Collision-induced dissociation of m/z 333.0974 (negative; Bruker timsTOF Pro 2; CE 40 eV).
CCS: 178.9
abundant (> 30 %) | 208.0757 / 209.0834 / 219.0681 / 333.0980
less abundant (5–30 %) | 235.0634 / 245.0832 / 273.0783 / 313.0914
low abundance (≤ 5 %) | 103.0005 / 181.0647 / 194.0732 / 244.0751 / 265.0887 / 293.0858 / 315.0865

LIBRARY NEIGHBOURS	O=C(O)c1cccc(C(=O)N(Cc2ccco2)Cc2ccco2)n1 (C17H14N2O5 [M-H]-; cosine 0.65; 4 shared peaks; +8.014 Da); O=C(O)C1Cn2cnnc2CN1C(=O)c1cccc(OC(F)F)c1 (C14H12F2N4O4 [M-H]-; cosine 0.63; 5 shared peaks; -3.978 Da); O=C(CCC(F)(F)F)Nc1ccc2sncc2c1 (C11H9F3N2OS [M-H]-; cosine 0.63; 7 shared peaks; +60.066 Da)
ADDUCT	[M-H]-
CANDIDATE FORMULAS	C13H22F4OS2 (-0.4 ppm), C16H13F3N4O (+1.6 ppm), C10H23O10P (+5.4 ppm), C12H19ClF4N2O2 (-7.3 ppm), C10H18ClF3N4O3 (+8.2 ppm); 82 CHNOPSFCl formulas within 10 ppm
FORMULA	C16H13F3N4O
PRECURSOR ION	C16H12F3N4O-
FRAGMENTS	315.0865 C16H10F3N4-, 313.0914 C16H11F2N4O-, 293.0858 C16H10FN4O-, 273.0783 C16H9N4O-, 245.0832 C15H9N4-, 235.0634 C13H7N4O-, 219.0681 C13H7N4-, 209.0834 C12H9N4-
SMILES	O=C(CCC(F)(F)F)Nc1ccc2[nH]c(-c3ccccn3)nc2c1
